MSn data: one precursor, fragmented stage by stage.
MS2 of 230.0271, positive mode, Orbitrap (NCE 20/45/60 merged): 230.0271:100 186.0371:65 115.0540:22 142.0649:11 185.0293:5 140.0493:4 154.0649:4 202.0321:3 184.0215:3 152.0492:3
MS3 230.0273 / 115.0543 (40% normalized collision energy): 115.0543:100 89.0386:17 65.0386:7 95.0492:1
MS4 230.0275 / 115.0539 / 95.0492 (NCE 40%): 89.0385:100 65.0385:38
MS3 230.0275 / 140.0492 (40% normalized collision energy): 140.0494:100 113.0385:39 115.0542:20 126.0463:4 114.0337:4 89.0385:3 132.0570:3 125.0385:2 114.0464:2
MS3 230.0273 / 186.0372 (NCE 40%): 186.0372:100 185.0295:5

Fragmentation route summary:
C12H8NO2S+, minus CO2 gives C11H8NS+
Which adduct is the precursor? [M+H]+
Provide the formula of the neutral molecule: C12H7NO2S
What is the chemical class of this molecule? Quinolines and derivatives
Candidate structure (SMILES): O=C(O)c1cc2cc3ccccc3nc2s1
